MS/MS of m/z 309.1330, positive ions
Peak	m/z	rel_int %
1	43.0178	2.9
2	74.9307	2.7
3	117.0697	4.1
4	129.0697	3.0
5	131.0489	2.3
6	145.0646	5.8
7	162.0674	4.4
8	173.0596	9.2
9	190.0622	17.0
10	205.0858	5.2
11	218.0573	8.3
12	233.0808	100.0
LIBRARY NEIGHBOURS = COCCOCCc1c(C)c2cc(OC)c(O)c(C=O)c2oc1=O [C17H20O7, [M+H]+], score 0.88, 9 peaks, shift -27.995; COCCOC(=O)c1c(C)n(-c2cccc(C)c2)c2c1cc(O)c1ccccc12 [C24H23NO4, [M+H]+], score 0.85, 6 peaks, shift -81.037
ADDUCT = [M+H]+
FORMULA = C16H20O6
SMILES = COCCOCCc1c(C)c2cc(OC)c(O)cc2oc1=O
INSTRUMENT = Orbitrap ID-X
COLLISION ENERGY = NCE 15/20/60 merged
